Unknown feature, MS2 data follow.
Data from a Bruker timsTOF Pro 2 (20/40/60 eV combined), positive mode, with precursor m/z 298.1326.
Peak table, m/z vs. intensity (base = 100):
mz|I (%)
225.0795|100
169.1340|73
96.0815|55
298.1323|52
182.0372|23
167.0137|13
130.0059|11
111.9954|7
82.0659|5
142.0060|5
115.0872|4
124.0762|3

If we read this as [M+H]+, the neutral should be 298.1326 - 1.0073 = 297.1253 Da.
Of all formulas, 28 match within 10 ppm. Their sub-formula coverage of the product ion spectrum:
C14H20ClN3O2 +3.1 ppm, 96%
C13H20N3O3P +3.7 ppm, 96%
C12H16FN5O3 +5.4 ppm, 96%
C7H17ClFN9O +8.3 ppm, 72%
C15H15N5O2 +9.3 ppm, 73%
Equal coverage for C14H20ClN3O2 and C13H20N3O3P in the MS/MS; the formula we report is C14H20ClN3O2 (+3.1 ppm, RDBE 6).
Fragments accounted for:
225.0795 C11H14ClN2O+, loss of C3H7NO
182.0372 C9H9ClNO+, loss of C5H12N2O
169.1340 C9H17N2O+, loss of C5H4ClNO
142.0060 C6H5ClNO+, loss of C8H16N2O
130.0059 C5H5ClNO+, loss of C9H16N2O
115.0872 C5H11N2O+, loss of C9H10ClNO
111.9954 C5H3ClN+, loss of C9H18N2O2
96.0815 C6H10N+, loss of C8H11ClN2O2
82.0659 C5H8N+, loss of C9H13ClN2O2
Fragmentation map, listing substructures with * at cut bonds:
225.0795 *CN1CCC(Oc2cncc(Cl)c2)CC1
169.1340 *C1CCN(CC(=O)N(C)C)CC1
142.0060 *C(*)Oc1cncc(Cl)c1
130.0059 *Oc1cncc(Cl)c1
Identity: 2-{4-[(5-chloropyridin-3-yl)oxy]piperidin-1-yl}-N,N-dimethylacetamide, C14H20ClN3O2, structure CN(C)C(=O)CN1CCC(Oc2cncc(Cl)c2)CC1.
